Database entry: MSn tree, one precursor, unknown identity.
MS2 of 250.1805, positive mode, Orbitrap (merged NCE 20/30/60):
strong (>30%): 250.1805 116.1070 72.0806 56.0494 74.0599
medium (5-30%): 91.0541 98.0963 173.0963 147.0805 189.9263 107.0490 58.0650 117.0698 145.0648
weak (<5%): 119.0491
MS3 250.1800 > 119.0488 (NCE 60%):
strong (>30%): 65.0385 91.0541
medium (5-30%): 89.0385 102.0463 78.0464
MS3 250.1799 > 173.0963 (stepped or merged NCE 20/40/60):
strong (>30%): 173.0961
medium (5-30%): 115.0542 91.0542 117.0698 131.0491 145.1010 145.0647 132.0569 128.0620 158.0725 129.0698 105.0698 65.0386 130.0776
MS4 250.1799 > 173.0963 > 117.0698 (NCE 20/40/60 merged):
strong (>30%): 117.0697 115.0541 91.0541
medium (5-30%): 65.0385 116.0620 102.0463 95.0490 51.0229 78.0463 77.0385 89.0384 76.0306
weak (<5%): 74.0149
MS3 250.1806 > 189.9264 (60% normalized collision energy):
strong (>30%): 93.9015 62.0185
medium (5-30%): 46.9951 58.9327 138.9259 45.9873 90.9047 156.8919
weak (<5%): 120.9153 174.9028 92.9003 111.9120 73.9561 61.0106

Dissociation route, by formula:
C15H24NO2+ -(C7H17NO)-> C8H7O+
C15H24NO2+ -(C3H11NO)-> C12H13O+ -(C3H4O)-> C9H9+
1. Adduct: [M+H]+
2. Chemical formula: C15H23NO2
3. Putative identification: Alprenolol
4. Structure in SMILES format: C=CCc1ccccc1OCC(O)CNC(C)C
